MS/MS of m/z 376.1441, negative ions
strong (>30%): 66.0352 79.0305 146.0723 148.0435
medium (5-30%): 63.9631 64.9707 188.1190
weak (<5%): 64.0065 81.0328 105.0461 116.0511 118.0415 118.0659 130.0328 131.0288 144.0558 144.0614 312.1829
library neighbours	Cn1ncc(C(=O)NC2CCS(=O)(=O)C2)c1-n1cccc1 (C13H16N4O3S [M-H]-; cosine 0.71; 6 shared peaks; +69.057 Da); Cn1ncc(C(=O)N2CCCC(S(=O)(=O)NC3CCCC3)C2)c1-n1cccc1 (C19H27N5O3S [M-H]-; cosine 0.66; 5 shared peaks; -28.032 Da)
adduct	[M-H]-
candidate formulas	C12H23F4N5O2S (+1.4 ppm), C17H23N5O3S (-2.1 ppm), C12H23N7O5S (+8.6 ppm), C16H23F3N3O2P (+9.0 ppm); 96 CHNOPSFCl formulas within 10 ppm
formula	C17H23N5O3S
fragments	148.0435 C5H10NO2S-; 146.0723 C8H8N3-; 79.0305 C4H3N2-; 66.0352 C4H4N-; 64.9707 HO2S-
smiles	Cn1ncc(C(=O)N2CC(S(=O)(=O)NC3CCCC3)C2)c1-n1cccc1
instrument	Bruker timsTOF Pro 2
collision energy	40 eV
ccs	193.9
